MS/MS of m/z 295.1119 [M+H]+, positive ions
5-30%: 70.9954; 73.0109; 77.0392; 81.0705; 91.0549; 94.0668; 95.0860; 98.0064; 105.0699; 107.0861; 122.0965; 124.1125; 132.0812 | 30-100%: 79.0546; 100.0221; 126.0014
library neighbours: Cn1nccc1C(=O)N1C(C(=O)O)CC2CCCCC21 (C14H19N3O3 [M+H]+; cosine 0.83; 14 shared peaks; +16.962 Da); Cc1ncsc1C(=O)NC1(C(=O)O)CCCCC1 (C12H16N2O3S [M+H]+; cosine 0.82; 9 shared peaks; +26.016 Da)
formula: C14H18N2O3S
smiles: Cc1ncsc1C(=O)N1C(C(=O)O)CC2CCCCC21
name: 1-(4-methyl-1,3-thiazole-5-carbonyl)-octahydro-1H-indole-2-carboxylic acid
instrument: Bruker timsTOF Pro 2
collision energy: 60 eV
